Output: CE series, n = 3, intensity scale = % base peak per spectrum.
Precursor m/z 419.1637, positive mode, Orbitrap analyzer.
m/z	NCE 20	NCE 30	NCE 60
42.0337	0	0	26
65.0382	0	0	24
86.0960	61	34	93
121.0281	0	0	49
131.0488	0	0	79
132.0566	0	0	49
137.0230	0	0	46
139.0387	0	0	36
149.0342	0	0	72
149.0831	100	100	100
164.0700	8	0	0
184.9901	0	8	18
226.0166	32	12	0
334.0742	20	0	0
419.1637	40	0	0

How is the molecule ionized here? [M+H]+. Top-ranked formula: C21H26N2O5S. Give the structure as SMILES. COc1ccccc1C(CNS(=O)(=O)c1ccc2c(c1)OCO2)N1CCCCC1.
